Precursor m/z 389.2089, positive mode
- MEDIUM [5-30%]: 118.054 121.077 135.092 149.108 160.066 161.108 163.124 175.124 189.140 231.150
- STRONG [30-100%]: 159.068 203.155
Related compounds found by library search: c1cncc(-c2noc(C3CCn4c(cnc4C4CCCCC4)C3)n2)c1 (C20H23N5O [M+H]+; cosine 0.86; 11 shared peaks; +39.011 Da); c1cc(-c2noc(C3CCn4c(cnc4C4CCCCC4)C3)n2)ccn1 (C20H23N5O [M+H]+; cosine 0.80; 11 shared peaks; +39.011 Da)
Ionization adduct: [M+H]+
What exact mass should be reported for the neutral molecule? 388.2012
Which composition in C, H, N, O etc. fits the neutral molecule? C22H24N6O
Calculated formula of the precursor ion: C22H25N6O+
What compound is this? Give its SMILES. c1cccc2ncc(-c3noc(C4CCn5c(cnc5C5CCCCC5)C4)n3)n12
Name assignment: 5-{3-cyclohexyl-5H,6H,7H,8H-imidazo[1,5-a]pyridin-7-yl}-3-{imidazo[1,2-a]pyridin-3-yl}-1,2,4-oxadiazole
Instrument: Bruker timsTOF Pro 2
CE: 60 eV
Collision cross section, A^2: 198.6
